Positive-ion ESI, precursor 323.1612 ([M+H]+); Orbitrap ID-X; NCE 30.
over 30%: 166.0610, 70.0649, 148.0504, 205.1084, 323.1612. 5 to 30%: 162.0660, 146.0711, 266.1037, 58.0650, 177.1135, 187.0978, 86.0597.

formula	C17H18N6O
smiles	CN1CCN(c2ncncc2-c2nc(-c3ccccc3)no2)CC1
